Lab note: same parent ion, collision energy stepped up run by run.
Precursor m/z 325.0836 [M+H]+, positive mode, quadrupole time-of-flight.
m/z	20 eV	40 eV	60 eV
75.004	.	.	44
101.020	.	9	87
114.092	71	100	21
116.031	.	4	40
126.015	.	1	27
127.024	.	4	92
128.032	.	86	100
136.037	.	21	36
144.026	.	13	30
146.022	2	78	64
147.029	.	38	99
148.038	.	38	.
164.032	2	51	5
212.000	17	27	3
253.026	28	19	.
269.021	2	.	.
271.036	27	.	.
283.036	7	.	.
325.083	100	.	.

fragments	271.036 C8H10F3N2O3S+, 253.026 C8H8F3N2O2S+, 212.000 C6H5F3NO2S+, 148.038 C6H5F3N+, 146.022 C6H3F3N+, 126.015 C6H2F2N+, 114.092 C6H12NO+
formula	C12H15F3N2O3S
smiles	FC(F)(F)c1ccc(S(=O)(=O)N2CCOCCC2C)cn1
name	5-methyl-4-{[6-(trifluoromethyl)pyridin-3-yl]sulfonyl}-1,4-oxazepane
